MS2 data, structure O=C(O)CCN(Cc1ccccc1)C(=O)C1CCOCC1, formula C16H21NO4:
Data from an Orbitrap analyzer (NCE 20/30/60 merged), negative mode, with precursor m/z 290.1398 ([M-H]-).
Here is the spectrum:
41.9981 = 3%; 178.0872 = 15%; 188.1079 = 15%; 200.1081 = 6%; 218.1188 = 100%; 290.1404 = 18%
